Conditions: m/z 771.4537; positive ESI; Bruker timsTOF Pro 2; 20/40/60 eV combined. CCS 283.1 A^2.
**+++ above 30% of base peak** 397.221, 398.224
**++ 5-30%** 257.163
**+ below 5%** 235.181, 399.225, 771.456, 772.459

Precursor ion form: [2M+Na]+
Composition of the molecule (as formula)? C20H30N4O3
Peak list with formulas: 397.221 C20H30N4NaO3+, 257.163 C14H22N2NaO+
SMILES: CC(=O)N(Cc1noc(CC)n1)C1CCN(C(=O)CC2CC3CCC2C3)C1
